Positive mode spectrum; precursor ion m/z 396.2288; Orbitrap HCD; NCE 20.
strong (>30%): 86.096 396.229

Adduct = [M+H]+
Formula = C23H29N3O3
Fragments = 86.096 C5H12N+
Groups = amide, tertiary amine, carbamate, benzene ring
Name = CINPA1
Smiles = CCOC(=O)Nc1ccc2c(c1)N(C(=O)CN(CC)CC)c1ccccc1CC2
